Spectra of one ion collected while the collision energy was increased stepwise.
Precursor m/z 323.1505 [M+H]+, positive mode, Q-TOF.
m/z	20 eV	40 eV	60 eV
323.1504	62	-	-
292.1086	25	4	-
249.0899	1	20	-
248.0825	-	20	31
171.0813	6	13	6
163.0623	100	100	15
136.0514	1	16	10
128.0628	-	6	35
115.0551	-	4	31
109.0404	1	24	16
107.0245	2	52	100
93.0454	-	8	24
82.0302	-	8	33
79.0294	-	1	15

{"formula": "C18H18N4O2", "name": "4-(3-methoxyphenyl)-1-{3-methyl-[1,2]oxazolo[5,4-d]pyrimidin-4-yl}-1,2,3,6-tetrahydropyridine", "smiles": "COc1cccc(C2=CCN(c3ncnc4onc(C)c34)CC2)c1"}
